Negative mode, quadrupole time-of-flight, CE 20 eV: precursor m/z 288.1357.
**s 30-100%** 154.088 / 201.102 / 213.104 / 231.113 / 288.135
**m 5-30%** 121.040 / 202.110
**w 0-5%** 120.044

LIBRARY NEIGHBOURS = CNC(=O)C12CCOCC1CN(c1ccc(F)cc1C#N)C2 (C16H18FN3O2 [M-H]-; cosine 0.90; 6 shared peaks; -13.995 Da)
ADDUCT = [M-H]-
NEUTRAL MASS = 289.1426
FORMULA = C15H19N3O3
FRAGMENTS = 231.113 C13H15N2O2-; 213.104 C13H13N2O-; 202.110 C12H14N2O-; 201.102 C12H13N2O-; 154.088 C8H12NO2-; 121.040 C6H5N2O-; 120.044 C7H6NO-
SMILES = c1cc(C(=O)N2CC3COCCC3(C(=O)NC)C2)ccn1
